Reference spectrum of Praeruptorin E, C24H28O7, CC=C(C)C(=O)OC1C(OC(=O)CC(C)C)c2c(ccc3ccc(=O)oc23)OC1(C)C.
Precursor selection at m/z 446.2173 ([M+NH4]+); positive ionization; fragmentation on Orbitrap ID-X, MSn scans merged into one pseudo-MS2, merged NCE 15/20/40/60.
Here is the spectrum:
# minor (0-5%)
128.0620
# moderate (5-30%)
227.0703
# major (30-100%)
327.1225, 83.0489, 55.0541
